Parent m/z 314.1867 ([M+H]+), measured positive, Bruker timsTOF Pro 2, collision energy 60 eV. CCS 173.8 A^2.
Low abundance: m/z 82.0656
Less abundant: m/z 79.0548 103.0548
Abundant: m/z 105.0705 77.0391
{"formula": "C18H23N3O2", "smiles": "Cc1ccccc1CN1CCC(NC(=O)c2ncoc2C)CC1"}
